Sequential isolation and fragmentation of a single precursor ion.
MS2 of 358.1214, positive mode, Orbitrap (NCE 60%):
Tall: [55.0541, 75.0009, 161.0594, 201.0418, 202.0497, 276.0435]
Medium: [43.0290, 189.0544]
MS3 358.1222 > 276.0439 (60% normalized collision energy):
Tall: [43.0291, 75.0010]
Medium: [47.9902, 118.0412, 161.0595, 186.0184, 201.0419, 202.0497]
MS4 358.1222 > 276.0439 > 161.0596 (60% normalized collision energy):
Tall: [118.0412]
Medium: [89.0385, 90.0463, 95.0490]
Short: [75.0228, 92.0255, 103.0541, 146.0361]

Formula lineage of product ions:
C18H20N3O3S+ -(C6H10)-> C12H10N3O3S+
1. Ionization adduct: [M+H]+
2. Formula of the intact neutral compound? C18H19N3O3S
3. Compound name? 3-[5-(cyclohexylamino)-1,3,4-thiadiazol-2-yl]-6-methoxy-2H-chromen-2-one
4. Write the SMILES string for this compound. c1(OC)ccc2oc(=O)c(-c3nnc(NC4CCCCC4)s3)cc2c1
